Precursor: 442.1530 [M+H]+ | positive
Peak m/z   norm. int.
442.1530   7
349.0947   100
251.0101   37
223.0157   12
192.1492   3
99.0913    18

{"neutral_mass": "441.1455", "candidate_formulas": "C23H24ClN3O4 (+0.4 ppm), C12H29ClFN5O7S (-0.7 ppm), C17H29Cl2F4NO3 (-0.8 ppm), C16H30Cl2N5O3P (-1.4 ppm), C21H28FNO4S2 (+3.0 ppm); 106 CHNOPSFCl formulas within 5 ppm", "formula": "C23H24ClN3O4", "precursor_ion": "C23H25ClN3O4+", "smiles": "Cc1c(CC(=O)N2CCN(CCc3ccccn3)CC2)c(=O)oc2cc(O)c(Cl)cc12", "instrument": "Orbitrap ID-X", "collision_energy": "NCE 30"}
